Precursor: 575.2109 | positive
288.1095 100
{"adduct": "[2M+H]+", "formula": "C13H13N5O3", "instrument": "Bruker timsTOF Pro 2", "collision_energy": "20 eV", "ccs": "238.4"}
